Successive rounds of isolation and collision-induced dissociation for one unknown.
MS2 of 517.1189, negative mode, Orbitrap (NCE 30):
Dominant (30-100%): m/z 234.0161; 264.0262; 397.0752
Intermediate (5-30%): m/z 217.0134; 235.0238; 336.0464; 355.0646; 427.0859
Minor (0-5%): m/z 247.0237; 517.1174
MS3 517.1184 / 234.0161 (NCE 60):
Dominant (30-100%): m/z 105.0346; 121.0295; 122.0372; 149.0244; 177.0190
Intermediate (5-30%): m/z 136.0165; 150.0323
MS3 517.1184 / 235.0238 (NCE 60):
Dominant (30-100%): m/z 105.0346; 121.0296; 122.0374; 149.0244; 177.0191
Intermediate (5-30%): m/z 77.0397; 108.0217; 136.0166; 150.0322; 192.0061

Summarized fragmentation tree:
C21H25O15-, minus C10H19O9 gives C11H6O6-
C21H25O15-, minus C10H18O9 gives C11H7O6-
PRECURSOR_TYPE: [M-H]-
Top-ranked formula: C21H26O15
Compound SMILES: O=c1ccc2c(O)c(C3OC(CO)C(O)C(O)C3O)c(O)c(OC3OC(CO)C(O)C(O)C3O)c2o1
